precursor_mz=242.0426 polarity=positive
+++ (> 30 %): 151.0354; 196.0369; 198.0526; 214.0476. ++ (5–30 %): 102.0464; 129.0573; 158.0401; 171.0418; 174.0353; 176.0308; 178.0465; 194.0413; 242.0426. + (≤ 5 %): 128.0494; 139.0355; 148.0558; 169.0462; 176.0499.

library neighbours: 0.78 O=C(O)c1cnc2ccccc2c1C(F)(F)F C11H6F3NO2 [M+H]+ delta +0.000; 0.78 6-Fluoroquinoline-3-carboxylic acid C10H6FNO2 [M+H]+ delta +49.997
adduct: [M+H]+
candidate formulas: C6H12FN3O2S2 (-0.7 ppm), C6H12NO7P (+0.8 ppm), C11H6F3NO2 (+1.1 ppm); 12 CHNOPSFCl formulas within 5 ppm
formula: C11H6F3NO2
smiles: O=C(O)c1cncc2c(C(F)(F)F)cccc12
instrument: Orbitrap ID-X
collision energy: NCE 60%
